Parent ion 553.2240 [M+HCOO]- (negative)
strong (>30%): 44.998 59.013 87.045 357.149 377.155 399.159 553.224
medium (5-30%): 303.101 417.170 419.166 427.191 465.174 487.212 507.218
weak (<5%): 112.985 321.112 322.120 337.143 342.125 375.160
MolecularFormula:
C27H34F2O7
Major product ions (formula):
507.218 C27H33F2O7-; 487.212 C27H32FO7-; 465.174 C24H27F2O7-; 87.045 C4H7O2-; 59.013 C2H3O2-; 44.998 CHO2-
Key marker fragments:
59.013 = acetate or sugar cross-ring ion
Into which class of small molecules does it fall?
Lipids and lipid-like molecules > Steroids and steroid derivatives > Pregnane steroids
Groups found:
ester, ketone, alcohol, steroid-type tetracycle
Which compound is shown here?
difluprednate
Suggested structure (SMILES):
CCCC(=O)OC1(C(=O)COC(C)=O)CCC2C3CC(F)C4=CC(=O)C=CC4(C)C3(F)C(O)CC21C
Instrument:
Orbitrap ID-X, MSn scans merged into one pseudo-MS2
Collision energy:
merged NCE 20/30/40/60
